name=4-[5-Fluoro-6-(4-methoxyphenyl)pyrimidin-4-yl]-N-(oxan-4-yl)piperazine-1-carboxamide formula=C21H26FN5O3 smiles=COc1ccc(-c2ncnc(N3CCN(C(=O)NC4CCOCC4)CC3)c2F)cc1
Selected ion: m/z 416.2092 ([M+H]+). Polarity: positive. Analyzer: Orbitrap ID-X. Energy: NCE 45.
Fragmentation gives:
289.1462 100
246.1039 58
315.1253 12
220.0881 5
273.1150 5
70.0650 4
416.2094 4
272.1197 3
269.1397 3
71.0602 3
